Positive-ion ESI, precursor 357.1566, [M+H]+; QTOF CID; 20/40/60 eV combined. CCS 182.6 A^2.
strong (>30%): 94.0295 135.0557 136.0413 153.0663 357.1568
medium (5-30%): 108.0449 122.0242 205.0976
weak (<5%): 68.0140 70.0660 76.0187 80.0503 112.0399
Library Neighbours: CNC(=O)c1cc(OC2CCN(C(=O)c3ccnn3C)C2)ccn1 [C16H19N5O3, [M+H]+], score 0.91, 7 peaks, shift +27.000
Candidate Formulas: C14H27F2N2O2PS (-1.6 ppm), C21H19F3N2 (-2.0 ppm), C18H20N4O4 (+2.4 ppm), C16H22F2N4OS (+3.0 ppm), C18H21ClN6 (-6.5 ppm); 68 CHNOPSFCl formulas within 10 ppm
Formula: C18H20N4O4
Diagnostic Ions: 70.0660 = pyrrolinium (proline/pyrrolidine immonium)
Smiles: CNC(=O)c1cc(OC2CCN(C(=O)c3conc3C3CC3)C2)ccn1
Name: 4-{[1-(3-cyclopropyl-1,2-oxazole-4-carbonyl)pyrrolidin-3-yl]oxy}-N-methylpyridine-2-carboxamide
